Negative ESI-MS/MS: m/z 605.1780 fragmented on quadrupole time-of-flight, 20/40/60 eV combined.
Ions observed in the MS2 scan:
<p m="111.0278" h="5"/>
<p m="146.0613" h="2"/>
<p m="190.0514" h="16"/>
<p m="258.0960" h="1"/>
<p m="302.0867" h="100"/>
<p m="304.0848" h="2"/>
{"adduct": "[2M-H]-", "formula": "C16H17NO3S", "rdbe": "9", "smiles": "Cc1cc(C)c(C(=O)Nc2cccc(CCC(=O)O)c2)s1"}
